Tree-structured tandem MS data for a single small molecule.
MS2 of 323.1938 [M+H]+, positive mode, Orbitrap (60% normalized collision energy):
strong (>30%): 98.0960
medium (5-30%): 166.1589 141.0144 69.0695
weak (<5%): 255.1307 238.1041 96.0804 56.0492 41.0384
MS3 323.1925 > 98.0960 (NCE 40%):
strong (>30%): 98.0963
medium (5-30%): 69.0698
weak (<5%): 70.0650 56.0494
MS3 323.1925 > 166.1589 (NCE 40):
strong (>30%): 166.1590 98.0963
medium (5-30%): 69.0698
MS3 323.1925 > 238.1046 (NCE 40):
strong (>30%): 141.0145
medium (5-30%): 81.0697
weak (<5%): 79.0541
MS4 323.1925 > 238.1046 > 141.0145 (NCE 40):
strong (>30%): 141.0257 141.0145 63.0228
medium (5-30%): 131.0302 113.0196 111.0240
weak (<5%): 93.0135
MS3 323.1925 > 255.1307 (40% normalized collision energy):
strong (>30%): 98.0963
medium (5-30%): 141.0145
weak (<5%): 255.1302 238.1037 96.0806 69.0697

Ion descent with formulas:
C18H25F2N2O+ -(C12H13F2NO)-> C6H12N+
C18H25F2N2O+ -(C7H5F2NO)-> C11H20N+
C18H25F2N2O+ -(C5H11N)-> C13H14F2NO+ -(C6H11N)-> C7H3F2O+
C18H25F2N2O+ -(C5H8)-> C13H17F2N2O+
- What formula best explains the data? C18H24F2N2O
- SMILES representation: O=C(NCC1CCN(C2CCCC2)CC1)c1c(F)cccc1F
